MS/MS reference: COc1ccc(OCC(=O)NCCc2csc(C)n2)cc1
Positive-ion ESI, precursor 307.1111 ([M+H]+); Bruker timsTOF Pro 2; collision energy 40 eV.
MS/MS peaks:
Intermediate (5-30%)	107.0498 [C7H7O+] / 109.0654 [C7H9O+] / 114.0375 [C5H8NS+] / 137.0603 [C8H9O2+]
Dominant (above 30% of base peak)	84.0034 / 85.0112 / 125.0298 [C6H7NS+] / 126.0375 [C6H8NS+]
